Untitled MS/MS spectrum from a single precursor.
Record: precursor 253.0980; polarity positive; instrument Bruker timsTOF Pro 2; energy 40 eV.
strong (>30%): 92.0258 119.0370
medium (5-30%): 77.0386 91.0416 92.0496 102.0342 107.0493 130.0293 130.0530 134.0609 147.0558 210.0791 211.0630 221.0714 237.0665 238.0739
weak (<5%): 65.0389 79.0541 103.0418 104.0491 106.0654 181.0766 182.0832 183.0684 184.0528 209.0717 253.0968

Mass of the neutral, [M+H]+ basis: 253.0980 - 1.0073 = 252.0907 Da
19 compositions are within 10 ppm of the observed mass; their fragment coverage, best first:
C6H14FN6O2P +2.9 ppm, 99%
C15H12N2O2 +3.4 ppm, 99%
C10H13ClN6 +6.7 ppm, 95%
Fragment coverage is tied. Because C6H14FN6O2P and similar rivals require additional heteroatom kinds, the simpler C15H12N2O2 is chosen (+3.4 ppm; RDBE 11).
Main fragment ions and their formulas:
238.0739 C14H10N2O2+, loss of a methyl radical (CH3)
237.0665 C14H9N2O2+, loss of CH4
221.0714 C14H9N2O+, loss of methanol (CH4O)
147.0558 C8H7N2O+, loss of C7H6O
130.0530 C8H6N2+, loss of C7H7O2
92.0258 C6H4O+, loss of C9H9N2O
77.0386 C6H5+, loss of C9H8N2O2; phenyl
Rough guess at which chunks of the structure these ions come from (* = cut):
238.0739 *Oc1ccccc1Oc1ncnc2ccccc12
237.0665 *Oc1ccccc1Oc1ncnc2ccccc12
221.0714 *c1ccccc1Oc1ncnc2ccccc12
147.0558 *Oc1ncnc2ccccc12
Output: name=4-(2-methoxyphenoxy)quinazoline; formula=C15H12N2O2; smiles=COc1ccccc1Oc1ncnc2ccccc12
